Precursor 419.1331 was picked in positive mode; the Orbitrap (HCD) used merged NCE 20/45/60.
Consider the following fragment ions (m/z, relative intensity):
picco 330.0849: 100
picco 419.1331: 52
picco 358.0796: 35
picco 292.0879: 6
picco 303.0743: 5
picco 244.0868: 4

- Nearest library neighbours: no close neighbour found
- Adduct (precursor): [M+H]+
- Best-fit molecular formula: C20H17F3N4O3
- Main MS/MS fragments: 358.0796 C18H11F3N3O2+, 330.0849 C17H11F3N3O+, 292.0879 C17H11FN3O+
- What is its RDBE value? 13
- Which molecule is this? GNF-5
- Elucidated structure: O=C(NCCO)c1cccc(-c2cc(Nc3ccc(OC(F)(F)F)cc3)ncn2)c1
